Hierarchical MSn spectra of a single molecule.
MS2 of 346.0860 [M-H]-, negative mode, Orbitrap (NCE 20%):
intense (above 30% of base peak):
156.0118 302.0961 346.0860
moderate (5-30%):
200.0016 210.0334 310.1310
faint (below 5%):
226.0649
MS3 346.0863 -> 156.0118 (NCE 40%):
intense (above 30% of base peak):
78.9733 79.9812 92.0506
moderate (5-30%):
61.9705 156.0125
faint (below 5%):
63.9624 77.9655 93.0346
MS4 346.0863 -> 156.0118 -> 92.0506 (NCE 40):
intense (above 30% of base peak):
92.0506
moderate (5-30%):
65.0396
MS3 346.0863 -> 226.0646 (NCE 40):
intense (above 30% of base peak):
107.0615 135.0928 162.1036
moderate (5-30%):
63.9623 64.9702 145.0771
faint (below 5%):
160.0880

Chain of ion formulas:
C16H16N3O4S- -(C10H10N2O2)-> C6H6NO2S- -(O2S)-> C6H6N-
C16H16N3O4S- -(C7H4O2)-> C9H12N3O2S-
Formula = C16H17N3O4S
Smiles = Cc1ncc2c(n1)CCC(NS(=O)(=O)c1cccc(C(=O)O)c1)C2
